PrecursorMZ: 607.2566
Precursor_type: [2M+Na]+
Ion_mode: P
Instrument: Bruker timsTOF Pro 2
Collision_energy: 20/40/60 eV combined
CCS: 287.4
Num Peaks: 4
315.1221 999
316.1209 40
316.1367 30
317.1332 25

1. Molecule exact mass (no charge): 292.1324
2. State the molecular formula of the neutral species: C17H16N4O
3. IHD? 12
